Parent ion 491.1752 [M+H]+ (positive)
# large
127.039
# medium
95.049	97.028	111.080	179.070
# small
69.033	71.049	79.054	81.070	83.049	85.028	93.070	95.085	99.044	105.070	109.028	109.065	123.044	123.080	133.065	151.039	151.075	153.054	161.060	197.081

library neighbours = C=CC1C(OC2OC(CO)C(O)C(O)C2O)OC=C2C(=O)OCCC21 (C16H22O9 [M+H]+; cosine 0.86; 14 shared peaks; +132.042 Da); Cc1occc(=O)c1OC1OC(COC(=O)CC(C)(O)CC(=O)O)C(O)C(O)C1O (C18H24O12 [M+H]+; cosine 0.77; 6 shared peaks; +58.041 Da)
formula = C21H30O13
precursor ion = C21H31O13+
fragments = 179.070 C10H11O3+, 127.039 C6H7O3+, 111.080 C7H11O+, 97.028 C5H5O2+, 95.049 C6H7O+
class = Organic oxygen compounds > Organooxygen compounds > Carbohydrates and carbohydrate conjugates
smiles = C=CC1C(OC2OC(COC3OCC(O)(CO)C3O)C(O)C(O)C2O)OC=C2C(=O)OCCC21
name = 6'-O-beta-D-Apiofuranosylsweroside
instrument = Orbitrap ID-X
collision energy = 60% (normalized)
